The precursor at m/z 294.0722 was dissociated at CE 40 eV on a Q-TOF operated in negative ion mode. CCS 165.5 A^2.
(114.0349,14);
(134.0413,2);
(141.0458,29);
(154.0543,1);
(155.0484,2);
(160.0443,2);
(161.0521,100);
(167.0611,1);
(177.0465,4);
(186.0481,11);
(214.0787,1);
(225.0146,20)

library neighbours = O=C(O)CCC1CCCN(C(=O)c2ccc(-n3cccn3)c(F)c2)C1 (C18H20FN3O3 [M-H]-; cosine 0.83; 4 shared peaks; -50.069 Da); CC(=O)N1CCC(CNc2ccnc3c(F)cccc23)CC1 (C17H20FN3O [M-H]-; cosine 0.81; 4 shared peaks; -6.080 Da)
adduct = [M-H]-
neutral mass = 295.0791
formula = C13H14FN3O2S
fragments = 225.0146 C9H6FN2O2S-, 161.0521 C9H6FN2-, 141.0458 C9H5N2-
rdbe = 8
groups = sulfonamide; benzene ring; pyrazole; aryl fluoride
smiles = O=S(=O)(NC1(C)CC1)c1ccc(-n2cccn2)c(F)c1
